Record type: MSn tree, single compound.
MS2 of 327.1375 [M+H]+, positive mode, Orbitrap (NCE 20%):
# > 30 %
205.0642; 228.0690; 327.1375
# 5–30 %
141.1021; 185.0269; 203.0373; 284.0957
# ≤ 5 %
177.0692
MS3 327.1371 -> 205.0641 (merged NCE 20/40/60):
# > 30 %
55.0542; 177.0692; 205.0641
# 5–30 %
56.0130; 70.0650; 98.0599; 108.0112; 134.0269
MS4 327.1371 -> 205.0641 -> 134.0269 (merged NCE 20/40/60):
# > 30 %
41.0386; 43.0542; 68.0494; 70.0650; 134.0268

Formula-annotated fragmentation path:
C15H23N2O4S+ -(C8H10O)-> C7H13N2O3S+
FORMULA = C15H22N2O4S
SMILES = COc1ccc(C)cc1S(=O)(=O)N(C)CC(=O)N1CCCC1
